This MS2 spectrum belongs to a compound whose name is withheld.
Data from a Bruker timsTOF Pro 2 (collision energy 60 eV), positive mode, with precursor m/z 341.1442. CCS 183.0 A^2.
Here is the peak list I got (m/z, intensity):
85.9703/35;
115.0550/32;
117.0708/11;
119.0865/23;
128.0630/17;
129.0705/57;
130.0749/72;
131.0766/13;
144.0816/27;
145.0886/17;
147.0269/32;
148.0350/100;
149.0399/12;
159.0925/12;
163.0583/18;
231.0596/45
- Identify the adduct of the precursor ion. [M+H]+
- Molecule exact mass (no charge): 340.1358
- Which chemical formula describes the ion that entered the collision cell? C18H21N4OS+
- Which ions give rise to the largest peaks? 231.0596 C12H11N2OS+
- Assignment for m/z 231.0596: C12H11N2OS+
- Which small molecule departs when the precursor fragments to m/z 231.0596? C6H10N2
- Which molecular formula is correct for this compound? C18H20N4OS
- Calculate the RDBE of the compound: 11
- Please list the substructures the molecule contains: urea, benzene ring, thiazole
- SMILES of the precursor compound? Cc1ccc(-c2cnc(NC(=O)NCCn3cccc3)s2)c(C)c1
